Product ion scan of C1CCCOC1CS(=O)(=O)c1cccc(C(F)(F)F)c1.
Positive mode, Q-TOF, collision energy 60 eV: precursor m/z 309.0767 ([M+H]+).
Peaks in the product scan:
77.038   290 | 79.054   999 | 81.070   637 | 115.002   104 | 127.036   43
145.025   217 | 164.999   159 | 192.992   70
